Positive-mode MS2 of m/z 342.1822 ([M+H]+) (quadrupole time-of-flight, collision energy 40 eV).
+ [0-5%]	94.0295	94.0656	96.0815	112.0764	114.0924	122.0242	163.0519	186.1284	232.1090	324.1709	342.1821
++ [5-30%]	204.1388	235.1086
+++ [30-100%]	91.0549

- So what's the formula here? C19H23N3O3
- Suggested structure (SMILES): O=C(NC1CN(Cc2ccccc2)CCC1CO)c1cccc(=O)[nH]1
